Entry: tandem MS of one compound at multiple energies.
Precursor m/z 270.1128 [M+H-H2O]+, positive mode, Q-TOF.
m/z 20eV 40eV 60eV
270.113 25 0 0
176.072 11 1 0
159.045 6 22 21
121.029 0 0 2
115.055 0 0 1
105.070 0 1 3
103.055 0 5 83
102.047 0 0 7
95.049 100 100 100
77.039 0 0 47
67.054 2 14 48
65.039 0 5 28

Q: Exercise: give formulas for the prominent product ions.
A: 176.072 C10H10NO2+, 159.045 C10H7O2+, 103.055 C8H7+, 95.049 C6H7O+, 77.039 C6H5+, 67.054 C5H7+, 65.039 C5H5+
Q: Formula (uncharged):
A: C16H17NO4
Q: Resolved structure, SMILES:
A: Cc1ccc2oc(C(=O)NC3CCCC3C(=O)O)cc2c1
